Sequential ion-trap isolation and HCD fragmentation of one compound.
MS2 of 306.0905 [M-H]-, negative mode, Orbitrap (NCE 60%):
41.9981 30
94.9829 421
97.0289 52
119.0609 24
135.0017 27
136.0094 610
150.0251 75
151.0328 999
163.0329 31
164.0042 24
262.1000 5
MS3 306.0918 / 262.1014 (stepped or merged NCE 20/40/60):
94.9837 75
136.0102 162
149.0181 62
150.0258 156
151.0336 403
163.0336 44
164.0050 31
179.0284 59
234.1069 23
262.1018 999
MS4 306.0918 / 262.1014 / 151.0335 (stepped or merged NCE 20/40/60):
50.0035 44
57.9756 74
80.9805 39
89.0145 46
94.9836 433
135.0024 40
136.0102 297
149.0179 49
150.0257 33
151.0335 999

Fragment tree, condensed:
C14H16N3O3S-, minus CO2 gives C13H16N3OS-, minus C6H9NO gives C7H7N2S-
Q: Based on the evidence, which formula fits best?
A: C14H17N3O3S
Q: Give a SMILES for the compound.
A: c12sc(C(=O)N3CCC(CC(=O)O)C3)cc1c(C)nn2C
